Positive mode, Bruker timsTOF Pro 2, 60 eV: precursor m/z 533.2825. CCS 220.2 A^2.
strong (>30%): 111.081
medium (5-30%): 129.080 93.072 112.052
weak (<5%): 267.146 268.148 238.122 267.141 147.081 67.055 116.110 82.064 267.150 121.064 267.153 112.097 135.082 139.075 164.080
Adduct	[2M+H]+
Formula	C12H18N4O3
Fragments	267.146 C12H19N4O3+; 147.081 C10H11O+; 112.052 C4H6N3O+; 111.081 C7H11O+; 93.072 C7H9+
Smiles	CC1(C(=O)NCCc2n[nH]c(=O)[nH]2)CC2CCC1O2
